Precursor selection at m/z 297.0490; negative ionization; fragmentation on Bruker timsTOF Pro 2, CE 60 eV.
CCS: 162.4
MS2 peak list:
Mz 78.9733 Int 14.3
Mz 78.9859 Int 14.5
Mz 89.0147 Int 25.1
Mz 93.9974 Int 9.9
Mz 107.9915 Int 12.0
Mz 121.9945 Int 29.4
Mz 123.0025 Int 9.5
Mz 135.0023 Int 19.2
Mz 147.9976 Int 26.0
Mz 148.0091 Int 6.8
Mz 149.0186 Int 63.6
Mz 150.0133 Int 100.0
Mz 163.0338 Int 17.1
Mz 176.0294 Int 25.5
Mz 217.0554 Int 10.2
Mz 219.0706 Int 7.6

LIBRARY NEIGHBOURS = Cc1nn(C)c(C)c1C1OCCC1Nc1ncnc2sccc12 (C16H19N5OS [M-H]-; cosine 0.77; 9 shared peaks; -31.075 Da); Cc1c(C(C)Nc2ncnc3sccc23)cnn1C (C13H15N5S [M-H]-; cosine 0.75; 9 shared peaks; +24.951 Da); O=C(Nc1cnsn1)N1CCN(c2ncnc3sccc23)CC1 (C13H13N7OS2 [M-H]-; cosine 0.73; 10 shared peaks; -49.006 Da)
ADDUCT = [M-H]-
FORMULA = C11H14N4O2S2
FRAGMENTS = 176.0294 C8H6N3S-; 163.0338 C8H7N2S-; 150.0133 C6H4N3S-; 149.0186 C7H5N2S-; 147.9976 C6H2N3S-; 135.0023 C6H3N2S-; 78.9859 CH3O2S-; 78.9733 HNO2S-
RDBE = 7
SMILES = CS(=O)(=O)N1CCC(Nc2ncnc3sccc23)C1
